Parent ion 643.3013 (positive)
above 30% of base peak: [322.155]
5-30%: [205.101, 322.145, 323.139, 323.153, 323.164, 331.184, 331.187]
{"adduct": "[2M+H]+", "formula": "C19H19N3O2", "smiles": "O=C(Nc1cccc(Cn2cnc3ccccc32)c1)C1CCOC1", "instrument": "Bruker timsTOF Pro 2", "collision_energy": "40 eV", "ccs": "247.4"}
